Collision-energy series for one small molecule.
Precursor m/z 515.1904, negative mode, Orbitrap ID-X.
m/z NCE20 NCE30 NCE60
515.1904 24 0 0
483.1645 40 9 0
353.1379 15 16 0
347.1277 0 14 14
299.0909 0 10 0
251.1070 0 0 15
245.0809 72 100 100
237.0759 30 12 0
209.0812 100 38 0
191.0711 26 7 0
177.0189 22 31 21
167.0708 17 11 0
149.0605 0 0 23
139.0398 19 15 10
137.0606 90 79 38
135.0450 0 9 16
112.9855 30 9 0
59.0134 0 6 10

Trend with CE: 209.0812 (C11H13O4-) dominant early, 245.0809 (C14H13O4-) dominant late.
{"adduct": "[M-H]-", "formula": "C27H32O10", "smiles": "COC(=O)C(O)C1C2(C)CC3(O)C(C(=O)C2O)C24OC25CC(=O)OC(c2ccoc2)C5(C)CCC4C13C", "reported_from": "Khaya senegalensis, Khaya ivorensis, Khaya grandifoliola"}
